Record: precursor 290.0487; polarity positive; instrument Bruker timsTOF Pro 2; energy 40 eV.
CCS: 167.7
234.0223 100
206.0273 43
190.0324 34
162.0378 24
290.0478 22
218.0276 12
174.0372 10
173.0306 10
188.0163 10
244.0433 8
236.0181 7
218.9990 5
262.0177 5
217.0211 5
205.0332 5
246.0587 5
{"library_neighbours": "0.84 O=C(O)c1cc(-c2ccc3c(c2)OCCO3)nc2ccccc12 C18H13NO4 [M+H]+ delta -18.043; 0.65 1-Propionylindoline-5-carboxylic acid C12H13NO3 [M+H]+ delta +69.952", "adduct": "[M+H]+", "neutral_mass": "289.0409", "formula": "C14H11NO4S", "neutral_losses": "CH2O2 (formic acid (or H2O + CO)) to 244.0433", "smiles": "O=C(O)c1cnc(C=Cc2ccc3c(c2)OCCO3)s1"}
